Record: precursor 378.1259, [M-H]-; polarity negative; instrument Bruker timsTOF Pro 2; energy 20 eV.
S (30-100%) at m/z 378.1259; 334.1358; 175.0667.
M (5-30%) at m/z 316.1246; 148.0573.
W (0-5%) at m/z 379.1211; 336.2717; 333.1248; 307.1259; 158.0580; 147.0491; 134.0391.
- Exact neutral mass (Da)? 379.1332
- Suggest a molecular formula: C21H18FN3O3
- Which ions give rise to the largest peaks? 334.1358 C20H17FN3O-; 316.1246 C20H15FN3-; 175.0667 C10H8FN2-
- State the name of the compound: 2-[1-(4-fluoro-2-methylphenyl)-1H-pyrazole-3-carbonyl]-1,2,3,4-tetrahydroisoquinoline-3-carboxylic acid
- Output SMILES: Cc1cc(F)ccc1-n1ccc(C(=O)N2Cc3ccccc3CC2C(=O)O)n1
